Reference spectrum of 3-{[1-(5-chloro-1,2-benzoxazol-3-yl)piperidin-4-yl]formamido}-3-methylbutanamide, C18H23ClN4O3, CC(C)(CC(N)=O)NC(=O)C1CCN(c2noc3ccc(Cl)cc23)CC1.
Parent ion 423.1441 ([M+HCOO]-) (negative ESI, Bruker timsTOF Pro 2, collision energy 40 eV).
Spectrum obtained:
over 30%	151.9906 / 318.1008 / 167.0016
5 to 30%	278.0692 / 377.1381 / 235.0638 / 261.0431
up to 5%	169.0172 / 165.9933
Ion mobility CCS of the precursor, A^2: 205.1
